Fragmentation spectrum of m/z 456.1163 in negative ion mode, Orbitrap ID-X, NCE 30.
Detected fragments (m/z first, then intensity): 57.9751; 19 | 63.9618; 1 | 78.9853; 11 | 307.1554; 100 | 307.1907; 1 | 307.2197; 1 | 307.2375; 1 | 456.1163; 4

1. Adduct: [M-H]-
2. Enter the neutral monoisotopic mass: 457.1242
3. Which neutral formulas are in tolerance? C31H20ClNO (+0.5 ppm), C13H24F5N5O3S2 (-1.1 ppm), C21H23N5O3S2 (-1.4 ppm), C26H20ClF4N (+3.4 ppm); 147 CHNOPSFCl formulas within 5 ppm
4. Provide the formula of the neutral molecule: C21H23N5O3S2
5. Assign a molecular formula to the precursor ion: C21H22N5O3S2-
6. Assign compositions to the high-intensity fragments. 78.9853 CH3O2S-, 57.9751 CNS-
7. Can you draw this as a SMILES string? N(C1=NC2CS(=O)(=O)CC2S1)c1ccc(C(=O)N2CCN(c3ccccn3)CC2)cc1
